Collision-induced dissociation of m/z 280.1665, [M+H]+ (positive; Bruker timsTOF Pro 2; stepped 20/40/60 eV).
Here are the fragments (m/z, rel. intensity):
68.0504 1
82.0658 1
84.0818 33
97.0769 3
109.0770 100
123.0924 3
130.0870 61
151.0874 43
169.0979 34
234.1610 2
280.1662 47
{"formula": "C14H21N3O3", "smiles": "C1CCN(C(=O)CCc2cn(C)nc2C)C(C(=O)O)C1"}
